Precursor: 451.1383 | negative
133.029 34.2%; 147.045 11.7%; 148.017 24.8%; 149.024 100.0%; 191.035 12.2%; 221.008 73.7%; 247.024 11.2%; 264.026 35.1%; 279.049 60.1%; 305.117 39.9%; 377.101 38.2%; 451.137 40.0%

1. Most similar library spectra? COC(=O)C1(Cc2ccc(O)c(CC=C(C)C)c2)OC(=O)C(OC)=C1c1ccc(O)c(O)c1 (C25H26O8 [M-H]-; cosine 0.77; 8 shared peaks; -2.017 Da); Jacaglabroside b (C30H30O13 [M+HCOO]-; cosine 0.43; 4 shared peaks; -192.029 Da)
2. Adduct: [M-H]-
3. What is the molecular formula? C25H24O8
4. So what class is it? Organoheterocyclic compounds > Benzopyrans > 1-benzopyrans
5. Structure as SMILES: COC(=O)C1(Cc2ccc3c(c2)C=CC(C)(C)O3)OC(=O)C(OC)=C1c1ccc(O)c(O)c1
6. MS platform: Orbitrap ID-X, MSn scans merged into one pseudo-MS2
7. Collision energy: stepped or merged NCE 20/30/40/60
